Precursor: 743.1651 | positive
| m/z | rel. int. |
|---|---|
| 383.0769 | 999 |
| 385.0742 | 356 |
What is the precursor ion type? [2M+Na]+. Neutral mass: 360.0877. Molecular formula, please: C18H17ClN2O4. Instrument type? Bruker timsTOF Pro 2. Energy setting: stepped 20/40/60 eV. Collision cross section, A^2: 255.1.
